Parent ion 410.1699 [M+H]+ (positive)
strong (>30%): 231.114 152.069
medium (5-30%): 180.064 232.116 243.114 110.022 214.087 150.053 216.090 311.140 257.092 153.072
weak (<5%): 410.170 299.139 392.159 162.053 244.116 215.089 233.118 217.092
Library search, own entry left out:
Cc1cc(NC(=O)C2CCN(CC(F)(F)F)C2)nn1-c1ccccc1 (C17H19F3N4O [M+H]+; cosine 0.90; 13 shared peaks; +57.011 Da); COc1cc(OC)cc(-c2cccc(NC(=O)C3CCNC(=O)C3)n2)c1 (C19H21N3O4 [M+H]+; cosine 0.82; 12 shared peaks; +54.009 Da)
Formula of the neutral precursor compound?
C20H22F3N3O3
Write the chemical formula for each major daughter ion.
180.064 C7H9F3NO+, 152.069 C6H9F3N+, 110.022 C3H3F3N+
Which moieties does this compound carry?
amide; methoxy; tertiary amine; benzene ring; pyridine; pyrrolidine; trifluoromethyl
Can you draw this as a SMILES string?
COc1cc(OC)cc(-c2cccc(NC(=O)C3CCN(CC(F)(F)F)C3)n2)c1
Instrument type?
Bruker timsTOF Pro 2
Which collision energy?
40 eV
CCS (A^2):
196.1
